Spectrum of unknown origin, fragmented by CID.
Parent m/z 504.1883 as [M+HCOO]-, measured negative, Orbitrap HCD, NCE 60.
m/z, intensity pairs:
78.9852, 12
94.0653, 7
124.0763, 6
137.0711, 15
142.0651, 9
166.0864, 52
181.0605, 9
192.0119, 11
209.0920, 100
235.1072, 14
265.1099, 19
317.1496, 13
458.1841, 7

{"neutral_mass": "459.1925", "precursor_ion": "C25H31ClN3O6-", "fragments": "265.1099 C14H18ClN2O-; 235.1072 C12H15N2O3-; 209.0920 C10H13N2O3-; 166.0864 C9H12NO2-; 137.0711 C7H9N2O-", "formula": "C24H30ClN3O4", "rdbe": "11", "groups": "ester, amide, benzene ring, piperidine, aryl chloride", "smiles": "CCOC(=O)c1c(C)[nH]c(C(=O)N2CCC(CC(=O)NCc3ccccc3Cl)CC2)c1C"}
